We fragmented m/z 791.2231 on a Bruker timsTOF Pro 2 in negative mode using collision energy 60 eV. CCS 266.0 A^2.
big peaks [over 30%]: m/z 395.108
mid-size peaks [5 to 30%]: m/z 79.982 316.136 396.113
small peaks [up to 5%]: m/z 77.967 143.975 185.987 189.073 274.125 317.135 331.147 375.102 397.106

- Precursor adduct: [2M-H]-
- What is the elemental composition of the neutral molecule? C18H21FN2O5S
- What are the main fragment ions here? 395.108 C18H20FN2O5S-, 79.982 H2NO2S-
- What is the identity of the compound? N-[(3-fluorophenyl)methyl]-2-methyl-N-[(oxolan-2-yl)methyl]-5-sulfamoylfuran-3-carboxamide
- Any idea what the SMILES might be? Cc1oc(S(N)(=O)=O)cc1C(=O)N(Cc1cccc(F)c1)CC1CCCO1
